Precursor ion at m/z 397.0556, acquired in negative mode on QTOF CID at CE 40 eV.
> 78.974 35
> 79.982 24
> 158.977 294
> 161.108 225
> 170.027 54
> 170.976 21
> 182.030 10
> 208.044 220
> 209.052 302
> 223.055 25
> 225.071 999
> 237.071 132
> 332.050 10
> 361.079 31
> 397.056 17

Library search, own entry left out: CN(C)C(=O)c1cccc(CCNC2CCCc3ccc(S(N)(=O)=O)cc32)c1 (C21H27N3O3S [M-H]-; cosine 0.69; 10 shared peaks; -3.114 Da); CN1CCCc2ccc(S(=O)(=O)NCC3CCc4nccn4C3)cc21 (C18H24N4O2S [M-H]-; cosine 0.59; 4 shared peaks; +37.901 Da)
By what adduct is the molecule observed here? [M-H]-
So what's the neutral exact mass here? 398.0623
Predicted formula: C18H20Cl2N2O2S
MS2 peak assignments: 237.071 C11H13N2O2S-; 208.044 C10H10NO2S-; 158.977 C7H5Cl2-
Substructure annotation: secondary amine, sulfonamide, benzene ring, aryl chloride
Predicted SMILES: NS(=O)(=O)c1ccc2c(c1)C(NCCc1cc(Cl)cc(Cl)c1)CCC2
